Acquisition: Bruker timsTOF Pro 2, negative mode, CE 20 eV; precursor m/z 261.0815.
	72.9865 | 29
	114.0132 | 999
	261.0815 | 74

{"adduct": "[M-H]-", "formula": "C12H14N4OS", "fragments": "114.0132 C3H4N3S-", "name": "3-(5-methyl-1,3,4-thiadiazol-2-yl)-1-(2-phenylethyl)urea", "smiles": "Cc1nnc(NC(=O)NCCc2ccccc2)s1"}
